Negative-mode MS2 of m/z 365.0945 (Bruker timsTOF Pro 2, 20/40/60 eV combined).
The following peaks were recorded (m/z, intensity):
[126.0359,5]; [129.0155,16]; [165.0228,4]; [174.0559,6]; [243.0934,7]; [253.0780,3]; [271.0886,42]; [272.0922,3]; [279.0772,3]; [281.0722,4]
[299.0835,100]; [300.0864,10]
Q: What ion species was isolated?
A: [M+HCOO]-
Q: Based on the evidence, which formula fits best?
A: C16H14F2N2O3
Q: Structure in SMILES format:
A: NC(=O)c1cccc(CNC(=O)COc2ccc(F)cc2F)c1
